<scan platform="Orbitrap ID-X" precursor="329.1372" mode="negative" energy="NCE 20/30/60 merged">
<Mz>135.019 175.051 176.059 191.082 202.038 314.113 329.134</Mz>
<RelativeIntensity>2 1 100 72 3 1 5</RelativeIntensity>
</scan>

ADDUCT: [M-H]-
NEUTRAL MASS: 330.1440
FORMULA: C15H18N6O3
SMILES: COc1cc2c(cc1NC(=O)NCc1cnn(C)n1)NC(=O)CC2
